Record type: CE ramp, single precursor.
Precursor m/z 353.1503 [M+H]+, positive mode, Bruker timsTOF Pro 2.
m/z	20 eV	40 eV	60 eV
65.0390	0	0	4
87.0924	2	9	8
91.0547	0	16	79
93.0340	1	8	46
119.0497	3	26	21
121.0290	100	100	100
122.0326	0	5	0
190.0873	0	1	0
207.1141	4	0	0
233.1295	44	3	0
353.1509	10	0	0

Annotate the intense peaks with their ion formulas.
233.1295 C13H17N2O2+; 121.0290 C7H5O2+; 119.0497 C8H7O+; 93.0340 C6H5O+; 91.0547 C7H7+
Neutral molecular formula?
C20H20N2O4
Annotated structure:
O=C(c1ccc(O)cc1)N1CCN(C(=O)C2COc3ccccc32)CC1
Molecule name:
4-[4-(2,3-dihydro-1-benzofuran-3-carbonyl)piperazine-1-carbonyl]phenol
